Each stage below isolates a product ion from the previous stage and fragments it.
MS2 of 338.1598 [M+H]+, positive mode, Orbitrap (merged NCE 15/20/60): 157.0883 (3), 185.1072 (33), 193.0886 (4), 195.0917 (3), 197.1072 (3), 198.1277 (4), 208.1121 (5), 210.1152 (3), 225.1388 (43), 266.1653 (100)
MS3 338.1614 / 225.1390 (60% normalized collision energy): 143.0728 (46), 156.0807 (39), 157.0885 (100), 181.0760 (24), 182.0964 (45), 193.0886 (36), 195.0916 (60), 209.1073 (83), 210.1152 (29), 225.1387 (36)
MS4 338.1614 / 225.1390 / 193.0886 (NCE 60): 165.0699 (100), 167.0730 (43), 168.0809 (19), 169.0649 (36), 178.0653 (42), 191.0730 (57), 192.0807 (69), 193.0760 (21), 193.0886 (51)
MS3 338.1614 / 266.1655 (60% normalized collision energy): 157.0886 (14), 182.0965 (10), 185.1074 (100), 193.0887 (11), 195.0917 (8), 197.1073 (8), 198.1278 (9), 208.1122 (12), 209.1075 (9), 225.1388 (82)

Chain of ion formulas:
C18H20N5O2+, minus C3H3N3O2 gives C15H17N2+, minus CH6N gives C14H11N+
formula	C18H19N5O2
smiles	CCc1cc(N2CCC(n3cc(C(=O)O)nn3)C2)c2ccccc2n1
